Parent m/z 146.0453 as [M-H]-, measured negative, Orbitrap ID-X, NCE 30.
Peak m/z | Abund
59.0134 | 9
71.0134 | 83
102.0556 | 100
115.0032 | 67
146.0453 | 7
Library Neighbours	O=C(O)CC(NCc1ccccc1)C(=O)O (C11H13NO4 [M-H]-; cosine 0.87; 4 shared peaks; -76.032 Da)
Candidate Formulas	C5H9NO4 (-4.0 ppm)
Formula	C5H9NO4
Diagnostic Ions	59.0134 = acetate or sugar cross-ring ion
Smiles	CNC(CC(=O)O)C(=O)O
Name	N-methyl-D-aspartic acid
